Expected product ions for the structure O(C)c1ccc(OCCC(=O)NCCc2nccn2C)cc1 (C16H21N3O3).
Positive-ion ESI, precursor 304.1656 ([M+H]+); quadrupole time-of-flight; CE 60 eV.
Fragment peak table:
• 68.0504(0.063)
• 69.0453(0.023)
• 77.0389(0.187)
• 79.0547(0.029)
• 81.0453(0.103)
• 86.0604(0.112)
• 92.0260(0.100)
• 94.0417(0.027)
• 95.0607(0.101)
• 96.0685(0.215)
• 97.0764(0.353)
• 107.0495(0.068)
• 107.0608(0.091)
• 109.0766(1.000)
• 124.0875(0.035)
• 126.1023(0.033)
